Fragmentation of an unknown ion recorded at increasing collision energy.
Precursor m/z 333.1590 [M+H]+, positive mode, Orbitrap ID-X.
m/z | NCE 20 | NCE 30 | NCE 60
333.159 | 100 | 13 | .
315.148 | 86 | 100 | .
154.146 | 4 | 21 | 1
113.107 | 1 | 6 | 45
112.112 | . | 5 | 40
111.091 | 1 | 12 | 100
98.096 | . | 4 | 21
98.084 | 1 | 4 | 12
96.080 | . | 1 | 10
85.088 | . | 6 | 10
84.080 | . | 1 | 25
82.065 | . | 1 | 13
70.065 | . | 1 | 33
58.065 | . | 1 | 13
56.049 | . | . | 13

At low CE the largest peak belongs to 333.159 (C13H25N4O4S+); by high CE, 111.091 (C6H11N2+) is largest.
1. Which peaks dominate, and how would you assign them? 315.148 C13H23N4O3S+, 154.146 C9H18N2+, 113.107 C6H13N2+, 112.112 C7H14N+, 111.091 C6H11N2+, 98.096 C6H12N+, 98.084 C5H10N2+, 96.080 C6H10N+
2. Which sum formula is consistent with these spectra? C13H24N4O4S
3. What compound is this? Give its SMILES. Cc1onc(N)c1S(=O)(=O)N1CCN(CC(C)(C)O)C(C)C1
